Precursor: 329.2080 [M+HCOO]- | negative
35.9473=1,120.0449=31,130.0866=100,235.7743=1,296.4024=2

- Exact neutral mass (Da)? 284.2100
- Molecular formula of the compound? C15H28N2O3
- Annotated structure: CC(C)CC1(CNC(=O)N2CC(CO)C(CO)C2)CC1
- Proposed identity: (3R,4S)-3,4-bis(hydroxymethyl)-N-{[1-(2-methylpropyl)cyclopropyl]methyl}pyrrolidine-1-carboxamide
- Instrument: Bruker timsTOF Pro 2
- CE: 40 eV
- Collision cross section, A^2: 180.0
